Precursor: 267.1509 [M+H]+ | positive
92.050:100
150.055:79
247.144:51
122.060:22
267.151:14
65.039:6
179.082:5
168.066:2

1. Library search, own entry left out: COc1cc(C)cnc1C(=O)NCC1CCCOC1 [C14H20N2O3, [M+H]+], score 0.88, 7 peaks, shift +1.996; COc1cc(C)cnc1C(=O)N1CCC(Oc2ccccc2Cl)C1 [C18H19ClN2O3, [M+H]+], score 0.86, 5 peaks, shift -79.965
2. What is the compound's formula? C14H19FN2O2
3. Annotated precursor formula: C14H20FN2O2+
4. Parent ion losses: FH (hydrogen fluoride) to 247.144
5. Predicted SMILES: O(C)c1cc(C)cnc1C(=O)N1CCCC(C)(F)C1
6. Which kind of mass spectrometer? Bruker timsTOF Pro 2
7. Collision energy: 20/40/60 eV combined
